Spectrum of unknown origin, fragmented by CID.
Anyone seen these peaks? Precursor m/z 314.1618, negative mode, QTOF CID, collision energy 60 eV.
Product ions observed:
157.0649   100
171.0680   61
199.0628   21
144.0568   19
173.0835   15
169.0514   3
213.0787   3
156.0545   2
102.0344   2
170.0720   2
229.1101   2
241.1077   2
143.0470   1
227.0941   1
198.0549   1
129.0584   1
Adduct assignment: [M-H]-. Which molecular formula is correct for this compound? C16H21N5O2. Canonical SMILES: CN1CC(O)C(CC(=O)NCc2cccc(-c3nnc[nH]3)c2)C1. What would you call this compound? rac-2-[(3R,4S)-4-hydroxy-1-methylpyrrolidin-3-yl]-N-{[3-(4H-1,2,4-triazol-3-yl)phenyl]methyl}acetamide.
